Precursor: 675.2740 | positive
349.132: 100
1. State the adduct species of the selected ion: [2M+Na]+
2. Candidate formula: C22H18N2O
3. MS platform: Bruker timsTOF Pro 2
4. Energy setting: 40 eV
5. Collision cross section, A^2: 245.5
